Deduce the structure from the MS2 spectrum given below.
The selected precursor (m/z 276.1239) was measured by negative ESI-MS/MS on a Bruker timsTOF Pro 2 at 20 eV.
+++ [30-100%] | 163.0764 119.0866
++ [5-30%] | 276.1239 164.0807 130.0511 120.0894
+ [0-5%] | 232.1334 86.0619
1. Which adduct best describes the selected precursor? [M-H]-
2. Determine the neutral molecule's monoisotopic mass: 277.1314
3. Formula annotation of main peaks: 130.0511 C5H8NO3-; 119.0866 C9H11-
4. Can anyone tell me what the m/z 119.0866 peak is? C9H11-
5. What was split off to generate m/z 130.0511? C10H10O
6. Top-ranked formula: C15H19NO4
7. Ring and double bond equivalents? 7
8. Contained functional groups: carboxylic acid, amide, benzene ring, morpholine
9. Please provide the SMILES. CCC(C(=O)N1CCOCC1C(=O)O)c1ccccc1
